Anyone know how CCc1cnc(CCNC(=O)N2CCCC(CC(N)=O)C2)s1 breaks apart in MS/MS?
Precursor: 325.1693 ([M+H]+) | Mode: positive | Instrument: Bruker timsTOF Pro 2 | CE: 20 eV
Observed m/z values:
325.1694 : 8 [C15H25N4O2S+] / 185.0560 : 3 / 183.0592 : 43 [C8H11N2OS+] / 143.1184 : 100 [C7H15N2O+] / 126.0917 : 6 [C7H12NO+]
Collision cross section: 177.5
